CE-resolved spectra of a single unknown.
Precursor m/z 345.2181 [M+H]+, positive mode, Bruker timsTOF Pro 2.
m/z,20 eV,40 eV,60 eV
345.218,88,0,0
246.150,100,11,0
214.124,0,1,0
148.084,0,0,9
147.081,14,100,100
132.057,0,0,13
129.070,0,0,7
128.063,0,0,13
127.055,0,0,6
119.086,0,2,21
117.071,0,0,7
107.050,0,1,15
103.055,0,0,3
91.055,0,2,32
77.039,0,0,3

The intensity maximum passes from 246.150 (C15H20NO2+) at low energy to 147.081 (C10H11O+) at high energy.
MS2 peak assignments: 246.150 C15H20NO2+, 147.081 C10H11O+, 132.057 C9H8O+, 128.063 C10H8+, 119.086 C9H11+, 107.050 C7H7O+, 91.055 C7H7+. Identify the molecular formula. C20H28N2O3. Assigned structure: COC1CC(C(=O)N2CCCC2)N(CCc2ccc3c(c2)CCO3)C1.
